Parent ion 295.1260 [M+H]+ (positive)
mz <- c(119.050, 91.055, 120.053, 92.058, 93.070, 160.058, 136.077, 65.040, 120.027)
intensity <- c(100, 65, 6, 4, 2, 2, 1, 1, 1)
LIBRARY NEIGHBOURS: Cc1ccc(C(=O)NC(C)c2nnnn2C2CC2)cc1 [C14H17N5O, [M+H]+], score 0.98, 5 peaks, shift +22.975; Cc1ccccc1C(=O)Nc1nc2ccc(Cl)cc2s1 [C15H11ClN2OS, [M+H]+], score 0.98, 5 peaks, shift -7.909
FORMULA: C15H16F2N2O2
PRECURSOR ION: C15H17F2N2O2+
RDBE: 8
SMILES: Cc1ccc(C(=O)NC(C)(C)c2cc(C(F)F)on2)cc1
INSTRUMENT: Bruker timsTOF Pro 2
COLLISION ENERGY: 40 eV
CCS: 166.8
